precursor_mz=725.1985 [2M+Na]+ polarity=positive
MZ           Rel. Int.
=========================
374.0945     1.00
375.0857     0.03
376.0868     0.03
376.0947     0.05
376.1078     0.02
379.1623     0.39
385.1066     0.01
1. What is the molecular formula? C19H17N3O2S
2. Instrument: Bruker timsTOF Pro 2
3. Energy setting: 40 eV
4. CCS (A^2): 257.5
